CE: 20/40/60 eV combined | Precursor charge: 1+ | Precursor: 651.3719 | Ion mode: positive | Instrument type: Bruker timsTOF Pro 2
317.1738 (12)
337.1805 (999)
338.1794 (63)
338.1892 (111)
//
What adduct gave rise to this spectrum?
[2M+Na]+
Provide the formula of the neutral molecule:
C15H24F2N4O
